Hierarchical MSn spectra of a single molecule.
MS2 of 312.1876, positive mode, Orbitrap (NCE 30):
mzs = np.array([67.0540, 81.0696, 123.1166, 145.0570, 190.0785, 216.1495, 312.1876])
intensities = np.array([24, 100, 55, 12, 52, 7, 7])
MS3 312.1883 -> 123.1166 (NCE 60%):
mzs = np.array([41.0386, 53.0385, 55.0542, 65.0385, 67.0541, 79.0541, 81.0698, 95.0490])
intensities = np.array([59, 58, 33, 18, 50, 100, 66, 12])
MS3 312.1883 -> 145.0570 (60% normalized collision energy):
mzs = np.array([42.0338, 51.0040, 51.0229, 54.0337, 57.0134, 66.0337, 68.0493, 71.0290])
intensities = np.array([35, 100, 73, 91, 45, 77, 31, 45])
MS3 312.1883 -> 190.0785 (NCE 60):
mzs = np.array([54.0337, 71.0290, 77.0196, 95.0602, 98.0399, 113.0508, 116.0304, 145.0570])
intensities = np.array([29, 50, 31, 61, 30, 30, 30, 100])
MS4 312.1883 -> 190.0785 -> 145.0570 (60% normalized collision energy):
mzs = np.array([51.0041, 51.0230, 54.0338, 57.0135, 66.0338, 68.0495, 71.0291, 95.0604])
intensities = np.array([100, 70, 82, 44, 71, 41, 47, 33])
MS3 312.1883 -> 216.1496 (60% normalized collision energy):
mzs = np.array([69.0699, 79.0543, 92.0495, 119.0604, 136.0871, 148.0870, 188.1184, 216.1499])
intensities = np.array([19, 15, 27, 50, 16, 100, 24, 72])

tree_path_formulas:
C16H24F2N3O+ -(C7H9F2N3O)-> C9H15+
C16H24F2N3O+ -(C10H17NO)-> C6H7F2N2+
C16H24F2N3O+ -(C9H14)-> C7H10F2N3O+ -(CH3NO)-> C6H7F2N2+
C16H24F2N3O+ -(C3H6F2O)-> C13H18N3+
Ionized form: [M+H]+
Give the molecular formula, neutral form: C16H23F2N3O
Structure, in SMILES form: Cc1cc(C(F)F)nn1CC(=O)NC(C)C1CC2CCC1C2
